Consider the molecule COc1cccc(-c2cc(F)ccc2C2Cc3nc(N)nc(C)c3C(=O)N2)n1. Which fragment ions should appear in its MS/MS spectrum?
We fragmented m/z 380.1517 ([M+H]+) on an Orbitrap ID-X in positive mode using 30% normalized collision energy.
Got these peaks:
363.1252:100[C20H16FN4O2+] 335.1306:20[C19H16FN4O+] 150.0663:19[C7H8N3O+] 380.1522:11[C20H19FN5O2+] 214.0665:6[C13H9FNO+] 345.1147:4[C20H14FN4O+] 231.0934:3[C13H12FN2O+] 215.0741:2
